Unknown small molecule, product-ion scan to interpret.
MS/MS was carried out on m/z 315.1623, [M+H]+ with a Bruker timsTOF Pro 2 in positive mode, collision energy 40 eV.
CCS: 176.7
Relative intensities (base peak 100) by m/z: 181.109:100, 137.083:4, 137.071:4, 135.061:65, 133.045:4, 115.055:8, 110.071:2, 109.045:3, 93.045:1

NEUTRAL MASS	314.1543
FRAGMENTS	181.109 C8H13N4O+; 135.061 C9H8F+; 133.045 C9H6F+
DIAGNOSTIC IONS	109.045 = fluorobenzyl
FORMULA	C17H19FN4O
RDBE	10
GROUPS	aniline nitrogen, benzene ring, morpholine, pyrimidine, aryl fluoride
SMILES	Fc1cccc2c1CCC2Nc1cc(N2CCOCC2)ncn1
